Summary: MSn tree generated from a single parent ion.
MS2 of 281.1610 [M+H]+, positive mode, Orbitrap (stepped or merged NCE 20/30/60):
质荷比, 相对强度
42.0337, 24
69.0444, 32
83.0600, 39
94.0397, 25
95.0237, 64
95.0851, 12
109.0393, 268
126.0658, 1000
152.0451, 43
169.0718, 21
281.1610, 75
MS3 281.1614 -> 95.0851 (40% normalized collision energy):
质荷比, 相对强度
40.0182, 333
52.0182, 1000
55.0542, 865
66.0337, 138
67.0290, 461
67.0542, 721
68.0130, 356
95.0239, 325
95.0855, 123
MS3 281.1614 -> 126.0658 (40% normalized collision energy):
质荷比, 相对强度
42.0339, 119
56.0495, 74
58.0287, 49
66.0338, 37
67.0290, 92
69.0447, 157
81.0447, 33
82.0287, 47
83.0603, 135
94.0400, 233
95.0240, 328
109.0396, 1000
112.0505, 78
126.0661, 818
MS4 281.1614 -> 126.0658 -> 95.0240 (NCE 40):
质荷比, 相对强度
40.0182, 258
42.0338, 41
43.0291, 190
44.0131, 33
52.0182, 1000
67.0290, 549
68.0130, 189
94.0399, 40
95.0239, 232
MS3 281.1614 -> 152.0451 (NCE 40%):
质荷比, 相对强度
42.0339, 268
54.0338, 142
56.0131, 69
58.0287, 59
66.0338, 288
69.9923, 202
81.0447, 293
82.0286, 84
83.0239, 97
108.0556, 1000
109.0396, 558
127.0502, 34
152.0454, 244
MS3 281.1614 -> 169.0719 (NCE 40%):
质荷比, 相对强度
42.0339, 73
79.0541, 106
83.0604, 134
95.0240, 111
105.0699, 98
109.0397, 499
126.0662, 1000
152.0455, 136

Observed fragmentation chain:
C13H21N4O3+ -(C6H10N4O3)-> C7H11+
C13H21N4O3+ -(C8H13NO2)-> C5H8N3O+ -(CH5N)-> C4H3N2O+
C13H21N4O3+ -(C7H15NO)-> C6H6N3O2+
C13H21N4O3+ -(C7H12O)-> C6H9N4O2+
FORMULA	C13H20N4O3
SMILES	C1COC(C)(C)CC1NC(=O)Nc1ccnc(OC)n1
